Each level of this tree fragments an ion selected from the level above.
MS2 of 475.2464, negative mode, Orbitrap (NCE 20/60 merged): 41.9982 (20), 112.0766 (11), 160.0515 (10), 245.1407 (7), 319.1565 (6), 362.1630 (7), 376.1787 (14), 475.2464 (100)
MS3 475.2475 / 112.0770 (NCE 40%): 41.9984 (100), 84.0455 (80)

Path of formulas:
C26H31N6O3-, minus C20H21N5O2 gives C6H10NO-
{"adduct": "[M-H]-", "formula": "C26H32N6O3", "smiles": "NC(=O)C1CCCN(c2ccc(C(=O)Nc3ccc(N4CCN(C(=O)C5CC5)CC4)nc3)cc2)C1"}
